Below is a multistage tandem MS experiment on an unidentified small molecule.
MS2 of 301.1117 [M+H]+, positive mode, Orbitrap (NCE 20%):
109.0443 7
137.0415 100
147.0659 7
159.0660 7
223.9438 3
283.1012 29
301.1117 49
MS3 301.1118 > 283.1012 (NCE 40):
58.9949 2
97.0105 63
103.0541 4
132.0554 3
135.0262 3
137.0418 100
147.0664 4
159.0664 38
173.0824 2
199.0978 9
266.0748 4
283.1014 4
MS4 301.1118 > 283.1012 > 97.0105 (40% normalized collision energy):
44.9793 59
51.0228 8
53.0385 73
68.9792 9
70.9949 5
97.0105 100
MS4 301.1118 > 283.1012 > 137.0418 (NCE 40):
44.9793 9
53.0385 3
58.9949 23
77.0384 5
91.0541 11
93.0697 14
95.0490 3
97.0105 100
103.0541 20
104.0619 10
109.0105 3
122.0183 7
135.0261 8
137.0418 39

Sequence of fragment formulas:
C15H17N4OS+ -(H2O)-> C15H15N4S+ -(C10H10N4)-> C5H5S+
C15H17N4OS+ -(H2O)-> C15H15N4S+ -(C7H6N4)-> C8H9S+
Which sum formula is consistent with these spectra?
C15H16N4OS
Give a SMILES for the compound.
CC(O)(CNc1ncnc2cnccc12)Cc1ccsc1
